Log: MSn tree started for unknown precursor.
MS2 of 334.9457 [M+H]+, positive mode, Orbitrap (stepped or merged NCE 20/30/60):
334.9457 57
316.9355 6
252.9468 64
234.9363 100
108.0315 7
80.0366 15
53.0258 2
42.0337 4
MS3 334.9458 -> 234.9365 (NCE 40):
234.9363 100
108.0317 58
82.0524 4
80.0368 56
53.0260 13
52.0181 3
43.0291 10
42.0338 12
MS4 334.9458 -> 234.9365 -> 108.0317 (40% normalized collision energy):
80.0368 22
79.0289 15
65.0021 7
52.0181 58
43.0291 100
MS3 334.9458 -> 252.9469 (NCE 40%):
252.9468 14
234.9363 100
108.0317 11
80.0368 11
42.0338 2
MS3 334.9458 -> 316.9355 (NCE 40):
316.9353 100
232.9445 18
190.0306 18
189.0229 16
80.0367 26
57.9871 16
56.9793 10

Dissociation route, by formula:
C8H8IN4OS+ -(C3H4N2S)-> C5H4IN2O+ -(I)-> C5H4N2O+
C8H8IN4OS+ -(H2O)-> C8H6IN4S+
Question: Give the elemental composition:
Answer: C8H7IN4OS
Question: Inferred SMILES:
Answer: Cn1cc(I)c(C(=O)Nc2nccs2)n1
Question: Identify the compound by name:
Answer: 4-iodo-1-methyl-N-(1,3-thiazol-2-yl)-1H-pyrazole-3-carboxamide
